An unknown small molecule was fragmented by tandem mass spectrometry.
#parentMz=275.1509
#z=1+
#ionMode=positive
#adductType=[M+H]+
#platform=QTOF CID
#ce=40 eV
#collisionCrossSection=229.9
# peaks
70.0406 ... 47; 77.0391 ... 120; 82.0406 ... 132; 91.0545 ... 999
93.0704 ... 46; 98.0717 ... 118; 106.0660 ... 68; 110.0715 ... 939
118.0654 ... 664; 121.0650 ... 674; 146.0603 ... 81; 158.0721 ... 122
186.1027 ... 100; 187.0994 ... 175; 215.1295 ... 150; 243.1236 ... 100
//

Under [M+H]+, neutral M equals 275.1509 - 1.0073 = 274.1436 Da.
Even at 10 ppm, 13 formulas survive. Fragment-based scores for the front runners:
C11H19FN4O3 -1.8 ppm, 81%
C14H18N4O2 +2.4 ppm, 100%
C9H19ClN8 +5.5 ppm, 75%
C11H22N4O2S -9.9 ppm, 69%
Best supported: C14H18N4O2, mass error +2.4 ppm, RDBE 8.
Taking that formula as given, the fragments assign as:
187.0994 C10H11N4+, loss of C4H8O2
121.0650 C8H9O+, loss of C6H10N4O
118.0654 C8H8N+, loss of C6H11N3O2
110.0715 C5H8N3+, loss of C9H11NO2
91.0545 C7H7+, loss of C7H12N4O2; benzyl/tropylium
Portions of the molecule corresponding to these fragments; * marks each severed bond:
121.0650 *C(OC)c1ccccc1
110.0715 *Cc1nncn1CC
91.0545 *C(*)c1ccccc1
Spectrum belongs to N-[(4-ethyl-4H-1,2,4-triazol-3-yl)methyl]-2-methoxy-2-phenylacetamide (C14H18N4O2); structure given as CCn1cnnc1CNC(=O)C(OC)c1ccccc1.
